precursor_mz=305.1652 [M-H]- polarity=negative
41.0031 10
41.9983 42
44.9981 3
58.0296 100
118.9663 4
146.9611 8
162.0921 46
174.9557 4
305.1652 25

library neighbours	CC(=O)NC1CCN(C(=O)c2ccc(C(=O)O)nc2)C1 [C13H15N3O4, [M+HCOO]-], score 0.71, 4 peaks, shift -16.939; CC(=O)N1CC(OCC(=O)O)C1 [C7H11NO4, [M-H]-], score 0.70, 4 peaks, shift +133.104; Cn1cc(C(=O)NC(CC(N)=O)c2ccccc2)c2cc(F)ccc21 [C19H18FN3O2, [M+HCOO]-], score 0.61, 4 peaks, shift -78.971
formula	C20H22N2O
precursor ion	C20H21N2O-
fragments	162.0921 C10H12NO-, 58.0296 C2H4NO-, 41.9983 CNO-, 41.0031 C2HO-
diagnostic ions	41.9983 = cyanate
smiles	Cc1cc2cc(CNC(=O)CCCc3ccccc3)ccc2[nH]1
instrument	Orbitrap ID-X, MSn scans merged into one pseudo-MS2
collision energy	NCE 20/30/40/60 merged
